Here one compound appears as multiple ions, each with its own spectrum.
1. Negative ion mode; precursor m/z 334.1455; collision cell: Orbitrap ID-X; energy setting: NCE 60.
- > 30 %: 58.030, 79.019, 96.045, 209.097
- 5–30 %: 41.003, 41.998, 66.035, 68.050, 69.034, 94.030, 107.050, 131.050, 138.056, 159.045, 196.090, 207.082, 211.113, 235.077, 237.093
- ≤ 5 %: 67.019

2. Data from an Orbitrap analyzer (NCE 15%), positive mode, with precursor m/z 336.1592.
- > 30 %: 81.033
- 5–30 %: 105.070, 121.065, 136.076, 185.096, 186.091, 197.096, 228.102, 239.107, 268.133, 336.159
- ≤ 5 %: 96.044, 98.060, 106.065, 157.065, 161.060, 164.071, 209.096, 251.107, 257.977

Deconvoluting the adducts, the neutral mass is 335.1528 from 334.1455 as [M-H]-, 335.1519 from 336.1592 as [M+H]+.
formula: C21H21NO3
fragments: from the [M-H]- precursor, 209.097 C15H13O-; 107.050 C7H7O-; 96.045 C5H6NO-; 79.019 C5H3O-; 58.030 C2H4NO-
smiles: Cc1ccc(O)c(C(CC(=O)NCc2ccco2)c2ccccc2)c1
